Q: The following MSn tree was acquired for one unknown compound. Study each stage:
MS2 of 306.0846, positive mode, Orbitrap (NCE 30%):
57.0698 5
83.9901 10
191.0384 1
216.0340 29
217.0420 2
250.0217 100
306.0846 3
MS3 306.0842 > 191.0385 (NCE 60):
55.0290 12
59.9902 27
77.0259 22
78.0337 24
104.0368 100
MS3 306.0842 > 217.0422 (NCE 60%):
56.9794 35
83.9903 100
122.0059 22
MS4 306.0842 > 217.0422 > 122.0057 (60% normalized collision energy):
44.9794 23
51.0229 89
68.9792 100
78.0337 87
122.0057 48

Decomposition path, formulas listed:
C13H16N5S2+ -(C4H9S)-> C9H7N5S+
Question: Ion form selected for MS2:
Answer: [M+H]+
Question: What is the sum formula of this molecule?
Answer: C13H15N5S2
Question: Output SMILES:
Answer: c12nnc(CSC(C)(C)C)n1nc(-c1cccnc1)s2
